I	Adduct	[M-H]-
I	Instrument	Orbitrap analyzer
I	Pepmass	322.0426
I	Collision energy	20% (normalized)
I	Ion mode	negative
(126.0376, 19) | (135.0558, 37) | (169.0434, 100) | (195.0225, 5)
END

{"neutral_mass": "323.0495", "precursor_ion": "C14H13ClN3O2S-", "formula": "C14H14ClN3O2S", "groups": "amide, urea, benzene ring, thiophene, aryl chloride", "smiles": "C(=O)(Nc1ccc(Cl)cc1)Nc1sc(C)c(C)c1C(N)=O"}
